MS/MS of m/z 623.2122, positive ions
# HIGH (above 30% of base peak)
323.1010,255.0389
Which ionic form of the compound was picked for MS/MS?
[2M+Na]+
Neutral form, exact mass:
300.1110
Which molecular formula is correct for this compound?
C16H16N2O4
Label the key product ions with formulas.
323.1010 C16H16N2NaO4+, 255.0389 C13H7N2O4+
Can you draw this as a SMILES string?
[nH]1nc(-c2ccc3c(c2)OCO3)cc1C(=O)OCC1CCC1
MS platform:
Bruker timsTOF Pro 2
Which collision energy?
60 eV
Collision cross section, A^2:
271.4
